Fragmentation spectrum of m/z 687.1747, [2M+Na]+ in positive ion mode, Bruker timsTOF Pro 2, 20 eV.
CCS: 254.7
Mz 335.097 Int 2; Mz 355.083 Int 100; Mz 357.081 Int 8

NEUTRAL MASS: 332.0928
FORMULA: C17H17ClN2O3
